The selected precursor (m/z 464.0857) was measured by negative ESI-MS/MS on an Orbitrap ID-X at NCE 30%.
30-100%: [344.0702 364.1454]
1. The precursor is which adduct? [M+Cl]-
2. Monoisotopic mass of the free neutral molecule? 429.1159
3. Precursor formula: C21H20ClFN3O4S-
4. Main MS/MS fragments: 364.1454 C21H19FN3O2-
5. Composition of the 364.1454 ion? C21H19FN3O2-
6. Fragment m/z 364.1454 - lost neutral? ClHO2S
7. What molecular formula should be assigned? C21H20FN3O4S
8. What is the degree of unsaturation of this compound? 13
9. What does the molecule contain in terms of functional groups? amide; aniline nitrogen; sulfonamide; benzene ring; aryl fluoride
10. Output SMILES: CCOc1ccc2ccccc2c1C(=O)Nc1cc2c(cc1F)N(C)S(=O)(=O)N2C
